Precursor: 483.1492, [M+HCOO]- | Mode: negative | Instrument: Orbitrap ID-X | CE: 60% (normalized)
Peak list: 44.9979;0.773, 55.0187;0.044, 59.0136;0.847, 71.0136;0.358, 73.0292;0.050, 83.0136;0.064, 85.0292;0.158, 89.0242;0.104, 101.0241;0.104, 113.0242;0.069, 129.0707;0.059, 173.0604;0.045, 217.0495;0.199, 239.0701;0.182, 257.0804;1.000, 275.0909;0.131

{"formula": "C21H26O10", "class": "Benzopyrans / 1-benzopyrans", "smiles": "Cc1cc(=O)c2c(O)c3c(cc2o1)OC(C(C)(C)OC1OC(CO)C(O)C(O)C1O)C3", "name": "Monnieriside g"}
